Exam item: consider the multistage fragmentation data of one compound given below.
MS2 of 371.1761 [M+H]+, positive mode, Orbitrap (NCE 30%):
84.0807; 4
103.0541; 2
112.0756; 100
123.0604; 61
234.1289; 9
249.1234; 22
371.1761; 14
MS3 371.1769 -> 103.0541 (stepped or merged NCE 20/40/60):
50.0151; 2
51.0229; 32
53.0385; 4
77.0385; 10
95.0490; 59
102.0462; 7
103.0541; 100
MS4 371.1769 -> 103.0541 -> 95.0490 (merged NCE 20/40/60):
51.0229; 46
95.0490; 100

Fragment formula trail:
C21H24FN2O3+ -(C13H17FN2O3)-> C8H7+
formula: C21H23FN2O3
smiles: CC(c1ccccc1F)N1CCC(C(=O)Nc2ccc3c(c2)OCO3)CC1
